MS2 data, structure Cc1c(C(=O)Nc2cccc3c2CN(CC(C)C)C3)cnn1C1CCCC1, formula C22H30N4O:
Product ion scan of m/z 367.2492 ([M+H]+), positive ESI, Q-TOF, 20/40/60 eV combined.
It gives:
strong (>30%): 367.2510 [C22H31N4O+] 109.0401 [C5H5N2O+]
medium (5-30%): 177.1026 [C10H13N2O+] 226.0980 [C13H12N3O+] 214.0978 [C12H12N3O+] 132.0447 [C8H6NO+] 365.2345
weak (<5%): 243.1244 [C13H15N4O+] 282.1608 [C17H20N3O+] 299.1873 [C17H23N4O+] 146.0605 [C9H8NO+] 311.1870 [C18H23N4O+]
CCS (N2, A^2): 204.6
